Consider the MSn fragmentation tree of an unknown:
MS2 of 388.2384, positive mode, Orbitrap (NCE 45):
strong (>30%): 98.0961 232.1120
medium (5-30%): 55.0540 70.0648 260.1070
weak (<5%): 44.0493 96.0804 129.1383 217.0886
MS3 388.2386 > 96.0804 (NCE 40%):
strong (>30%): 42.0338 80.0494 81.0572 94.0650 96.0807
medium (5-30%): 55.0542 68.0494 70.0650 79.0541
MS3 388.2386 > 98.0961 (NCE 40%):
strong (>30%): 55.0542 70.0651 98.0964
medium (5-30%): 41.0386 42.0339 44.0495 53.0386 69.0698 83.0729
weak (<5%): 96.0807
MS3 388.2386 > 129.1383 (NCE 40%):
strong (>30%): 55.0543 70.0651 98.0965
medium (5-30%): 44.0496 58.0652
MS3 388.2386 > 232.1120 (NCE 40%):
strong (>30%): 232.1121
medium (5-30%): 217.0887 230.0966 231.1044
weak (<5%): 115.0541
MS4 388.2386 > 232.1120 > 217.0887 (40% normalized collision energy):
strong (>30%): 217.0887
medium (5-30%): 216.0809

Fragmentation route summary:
C25H30N3O+ -(C19H20N2O)-> C6H10N+
C25H30N3O+ -(C19H18N2O)-> C6H12N+
C25H30N3O+ -(C18H13NO)-> C7H17N2+
C25H30N3O+ -(C8H16N2O)-> C17H14N+ -(CH3)-> C16H11N+
Question: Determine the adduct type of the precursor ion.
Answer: [M+H]+
Question: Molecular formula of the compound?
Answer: C25H29N3O
Question: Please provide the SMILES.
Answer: c1(-c2c(CC(=O)N(C)C3CCN(C)CC3)c(C)nc3ccccc23)ccccc1
